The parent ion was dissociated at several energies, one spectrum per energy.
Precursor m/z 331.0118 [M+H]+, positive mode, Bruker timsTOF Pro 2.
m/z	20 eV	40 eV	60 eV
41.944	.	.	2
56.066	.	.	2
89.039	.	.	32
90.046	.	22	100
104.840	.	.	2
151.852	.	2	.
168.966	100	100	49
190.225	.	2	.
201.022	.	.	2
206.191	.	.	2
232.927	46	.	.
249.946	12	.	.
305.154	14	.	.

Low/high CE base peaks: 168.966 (C7H6Br+) / 90.046 (C7H6+).
Q: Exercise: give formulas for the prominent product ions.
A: 232.927 C7H6BrO2S+, 168.966 C7H6Br+, 90.046 C7H6+, 89.039 C7H5+
Q: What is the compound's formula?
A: C12H15BrN2O2S
Q: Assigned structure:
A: CCC(CC#N)NS(=O)(=O)c1cccc(C)c1Br
